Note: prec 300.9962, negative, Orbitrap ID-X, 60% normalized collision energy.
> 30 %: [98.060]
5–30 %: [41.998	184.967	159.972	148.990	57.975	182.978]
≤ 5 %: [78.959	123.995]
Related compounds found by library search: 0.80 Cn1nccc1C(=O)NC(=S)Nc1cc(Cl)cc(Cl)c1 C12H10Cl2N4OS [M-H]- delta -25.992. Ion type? [M-H]-. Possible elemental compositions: C6H6F4N6S2 (+1.1 ppm), C5H11ClF3N2O5P (-3.8 ppm), C12H12Cl2N2OS (-4.2 ppm); 40 CHNOPSFCl formulas within 5 ppm. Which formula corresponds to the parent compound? C12H12Cl2N2OS. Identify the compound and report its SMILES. O=C(NC(=S)Nc1ccc(Cl)cc1Cl)C1CCC1.
